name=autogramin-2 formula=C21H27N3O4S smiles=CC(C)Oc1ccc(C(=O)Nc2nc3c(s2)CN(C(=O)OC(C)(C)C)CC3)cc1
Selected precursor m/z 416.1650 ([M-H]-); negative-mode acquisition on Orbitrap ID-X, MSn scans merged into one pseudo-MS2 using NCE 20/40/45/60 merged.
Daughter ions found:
41.998,13 CNO-; 58.996,15; 81.976,7 C3NS-; 82.983,27 C3HNS-; 93.034,11 C6H5O-; 107.991,3 C5H2NS-
111.002,16 C4H3N2S-; 124.010,32 C5H4N2S-; 125.018,16 C5H5N2S-; 138.013,8; 150.997,58 C6H3N2OS-; 153.036,41 C6H7N3S-
160.028,4; 244.030,38 C12H8N2O2S-; 273.056,7; 287.085,94 C15H15N2O2S-; 316.111,41 C16H18N3O2S-; 416.163,100 C21H26N3O4S-
